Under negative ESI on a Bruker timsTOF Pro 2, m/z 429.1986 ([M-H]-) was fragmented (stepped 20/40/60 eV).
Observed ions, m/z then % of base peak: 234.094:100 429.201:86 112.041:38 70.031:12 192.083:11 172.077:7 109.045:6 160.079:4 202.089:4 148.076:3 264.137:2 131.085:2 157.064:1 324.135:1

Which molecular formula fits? C27H27FN2O2. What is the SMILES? O=C(NCCc1ccc(F)cc1)C1CCC(=O)N(Cc2ccccc2)C1c1ccccc1.
